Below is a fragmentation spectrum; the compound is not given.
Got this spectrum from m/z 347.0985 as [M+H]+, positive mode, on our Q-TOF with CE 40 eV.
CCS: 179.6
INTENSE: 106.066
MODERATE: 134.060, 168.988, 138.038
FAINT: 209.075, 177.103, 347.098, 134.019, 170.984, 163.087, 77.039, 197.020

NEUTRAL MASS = 346.0907
PRECURSOR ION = C18H20ClN2OS+
FRAGMENTS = 168.988 C8H6ClS+, 134.060 C8H8NO+, 106.066 C7H8N+
FORMULA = C18H19ClN2OS
RDBE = 10
GROUPS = amide; thioether; benzene ring; pyridine; aryl chloride
SMILES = O=C(CCc1ccncc1)N1CCSCC1c1ccc(Cl)cc1
